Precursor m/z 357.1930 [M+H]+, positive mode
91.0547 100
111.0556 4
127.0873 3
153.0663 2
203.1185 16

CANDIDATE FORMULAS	C18H32Cl2F2 (+2.3 ppm), C19H24N4O3 (+2.5 ppm), C17H26F2N4S (+3.1 ppm), C12H29FN6OS2 (+8.1 ppm); 48 CHNOPSFCl formulas within 10 ppm
FORMULA	C19H24N4O3
FRAGMENTS	203.1185 C12H15N2O+; 111.0556 C5H7N2O+; 91.0547 C7H7+
RDBE	10
SMILES	CN(Cc1cc(C)on1)C(=O)C(=O)NC1CCN(Cc2ccccc2)C1
INSTRUMENT	Bruker timsTOF Pro 2
COLLISION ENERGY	40 eV
CCS	182.8
